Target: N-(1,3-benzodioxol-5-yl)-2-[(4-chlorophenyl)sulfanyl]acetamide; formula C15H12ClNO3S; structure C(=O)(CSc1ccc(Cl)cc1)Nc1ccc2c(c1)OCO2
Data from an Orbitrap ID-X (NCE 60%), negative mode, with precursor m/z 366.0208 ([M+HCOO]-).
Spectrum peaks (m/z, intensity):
```text
#1 44.9976   62
#2 111.0001   39
#3 137.0058   24
#4 142.9719   1000
#5 155.9798   21
#6 156.9875   266
#7 182.9667   45
```
